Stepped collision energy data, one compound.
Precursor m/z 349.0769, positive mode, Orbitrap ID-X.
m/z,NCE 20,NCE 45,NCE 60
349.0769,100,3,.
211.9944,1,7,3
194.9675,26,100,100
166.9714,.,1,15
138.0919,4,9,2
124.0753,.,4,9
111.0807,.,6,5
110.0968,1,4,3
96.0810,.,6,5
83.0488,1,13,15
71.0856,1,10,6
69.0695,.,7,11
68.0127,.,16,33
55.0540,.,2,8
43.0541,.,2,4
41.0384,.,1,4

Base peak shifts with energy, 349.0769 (C17H18ClN2O2S+) first, then 194.9675 (C9H4ClOS+) at the top of the ramp.
adduct: [M+H]+
fragments: 194.9675 C9H4ClOS+, 166.9714 C8H4ClS+, 83.0488 C5H7O+, 71.0856 C5H11+, 69.0695 C5H9+, 68.0127 C3H2NO+
formula: C17H17ClN2O2S
smiles: N(NC(=O)c1sc2ccccc2c1Cl)=C1CC(=O)CC(C)(C)C1
